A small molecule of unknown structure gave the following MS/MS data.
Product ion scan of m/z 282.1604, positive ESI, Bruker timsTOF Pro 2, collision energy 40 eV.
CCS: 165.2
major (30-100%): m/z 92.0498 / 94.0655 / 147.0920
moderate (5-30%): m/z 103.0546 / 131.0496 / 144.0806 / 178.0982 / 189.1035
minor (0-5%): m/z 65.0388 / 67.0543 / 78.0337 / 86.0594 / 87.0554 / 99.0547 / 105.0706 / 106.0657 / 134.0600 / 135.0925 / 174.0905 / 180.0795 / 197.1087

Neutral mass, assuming [M+H]+: 282.1604 - 1.0073 = 281.1531 Da.
Mass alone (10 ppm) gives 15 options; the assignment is C17H19N3O, error +1.1 ppm, RDBE 10.
Identify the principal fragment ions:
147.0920 C9H11N2+, loss of C8H9NO
131.0496 C9H7O+, loss of C8H13N3
103.0546 C8H7+, loss of C9H13N3O
94.0655 C6H8N+, loss of C11H12N2O
92.0498 C6H6N+, loss of C11H14N2O
Product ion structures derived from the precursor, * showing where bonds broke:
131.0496 *C(=O)CC(*)c1ccccc1
103.0546 *CC(*)c1ccccc1
94.0655 *Cc1cccnc1
92.0498 *Cc1cccnc1
Formula C17H19N3O - structure O=C1CC(c2ccccc2)N(Cc2cccnc2)CCN1.
Isomers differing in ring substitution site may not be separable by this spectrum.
